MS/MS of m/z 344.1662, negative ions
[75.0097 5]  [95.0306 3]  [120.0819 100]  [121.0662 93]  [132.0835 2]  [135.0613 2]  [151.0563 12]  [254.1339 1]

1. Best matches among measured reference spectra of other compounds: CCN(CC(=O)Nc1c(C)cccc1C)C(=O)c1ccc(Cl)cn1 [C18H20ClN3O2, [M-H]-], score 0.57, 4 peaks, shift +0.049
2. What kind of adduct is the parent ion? [M-H]-
3. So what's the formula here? C20H24FNO3
4. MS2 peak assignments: 151.0563 C9H8FO-, 121.0662 C8H9O-, 120.0819 C8H10N-
5. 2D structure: N(CC(CO)Cc1ccc(F)cc1)C(=O)COc1cc(C)cc(C)c1
6. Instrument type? Bruker timsTOF Pro 2
7. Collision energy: 40 eV
8. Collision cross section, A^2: 184.7
